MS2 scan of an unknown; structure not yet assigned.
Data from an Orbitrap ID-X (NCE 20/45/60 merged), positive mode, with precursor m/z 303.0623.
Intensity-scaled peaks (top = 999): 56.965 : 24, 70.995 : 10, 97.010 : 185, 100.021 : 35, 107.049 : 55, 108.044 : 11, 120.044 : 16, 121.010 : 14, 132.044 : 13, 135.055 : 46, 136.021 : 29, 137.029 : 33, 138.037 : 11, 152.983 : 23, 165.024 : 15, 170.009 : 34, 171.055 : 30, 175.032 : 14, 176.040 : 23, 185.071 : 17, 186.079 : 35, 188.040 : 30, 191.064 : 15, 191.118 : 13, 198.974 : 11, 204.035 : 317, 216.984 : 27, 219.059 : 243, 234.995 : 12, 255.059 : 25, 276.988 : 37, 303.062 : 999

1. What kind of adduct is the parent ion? [M+H]+
2. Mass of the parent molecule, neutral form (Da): 302.0548
3. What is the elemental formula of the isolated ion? C15H15N2OS2+
4. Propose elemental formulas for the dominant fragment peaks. 219.059 C11H11N2OS+; 204.035 C10H8N2OS+; 188.040 C10H8N2S+; 107.049 C7H7O+; 100.021 C4H6NS+; 97.010 C5H5S+
5. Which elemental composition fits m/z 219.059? C11H11N2OS+
6. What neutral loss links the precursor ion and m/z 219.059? C4H4S
7. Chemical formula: C15H14N2OS2
8. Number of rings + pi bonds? 10
9. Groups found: methoxy; aniline nitrogen; benzene ring; thiophene; thiazole
10. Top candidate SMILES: COc1ccccc1Nc1nc(Cc2ccsc2)cs1
